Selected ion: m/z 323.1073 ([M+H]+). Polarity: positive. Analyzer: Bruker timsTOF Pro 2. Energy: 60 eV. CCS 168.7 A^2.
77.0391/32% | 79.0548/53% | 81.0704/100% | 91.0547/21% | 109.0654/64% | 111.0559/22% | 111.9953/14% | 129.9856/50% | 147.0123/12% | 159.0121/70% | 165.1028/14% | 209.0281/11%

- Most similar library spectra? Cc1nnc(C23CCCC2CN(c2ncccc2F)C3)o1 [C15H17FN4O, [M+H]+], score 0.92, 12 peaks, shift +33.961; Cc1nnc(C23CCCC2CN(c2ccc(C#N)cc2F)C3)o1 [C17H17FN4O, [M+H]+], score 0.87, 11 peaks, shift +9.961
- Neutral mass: 322.0997
- Which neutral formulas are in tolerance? C7H18Cl2F2N8 (+0.2 ppm), C15H16ClFN4O (+1.1 ppm), C10H21F3N2O2S2 (+1.1 ppm), C10H19ClN6O2S (+6.7 ppm); 69 CHNOPSFCl formulas within 10 ppm
- Composition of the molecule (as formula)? C15H16ClFN4O
- Deduce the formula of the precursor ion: C15H17ClFN4O+
- Annotated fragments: 159.0121 C6H5ClFN2+, 129.9856 C5H2ClFN+, 81.0704 C6H9+
- Annotated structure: Cc1nnc(C23CCCC2CN(c2ncc(Cl)cc2F)C3)o1
